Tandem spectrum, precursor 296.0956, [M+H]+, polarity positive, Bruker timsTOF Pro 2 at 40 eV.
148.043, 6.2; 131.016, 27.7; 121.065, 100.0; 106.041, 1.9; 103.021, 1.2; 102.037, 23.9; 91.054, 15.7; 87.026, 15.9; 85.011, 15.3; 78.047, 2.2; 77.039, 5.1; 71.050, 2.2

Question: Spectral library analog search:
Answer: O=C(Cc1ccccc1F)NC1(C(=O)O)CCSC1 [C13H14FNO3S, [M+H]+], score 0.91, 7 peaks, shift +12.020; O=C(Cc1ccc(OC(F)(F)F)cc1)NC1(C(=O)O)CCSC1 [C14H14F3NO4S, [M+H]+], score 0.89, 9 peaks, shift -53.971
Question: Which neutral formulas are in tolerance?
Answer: C14H15ClFN3O (-1.5 ppm), C14H17NO4S (+1.7 ppm), C7H12ClF2N9 (+3.7 ppm), C15H18FNS2 (+6.3 ppm), C12H16F3NO2S (+10.0 ppm); 38 CHNOPSFCl formulas within 10 ppm
Question: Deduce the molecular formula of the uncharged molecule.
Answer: C14H17NO4S
Question: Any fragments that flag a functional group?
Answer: 91.054 = benzyl/tropylium, 77.039 = phenyl
Question: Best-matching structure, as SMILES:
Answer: C(=O)(Cc1cccc(OC)c1)NC1(C(=O)O)CCSC1
